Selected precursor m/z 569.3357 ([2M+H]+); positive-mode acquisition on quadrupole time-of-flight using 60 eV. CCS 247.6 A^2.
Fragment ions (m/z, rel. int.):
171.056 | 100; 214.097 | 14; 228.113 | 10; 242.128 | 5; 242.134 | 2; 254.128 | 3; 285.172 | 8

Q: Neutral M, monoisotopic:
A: 284.1637
Q: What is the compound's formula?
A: C16H20N4O
Q: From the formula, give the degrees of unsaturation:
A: 9
Q: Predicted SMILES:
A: C(=O)(c1ccn(-c2ccccc2)n1)N1CCN(C)CC1C
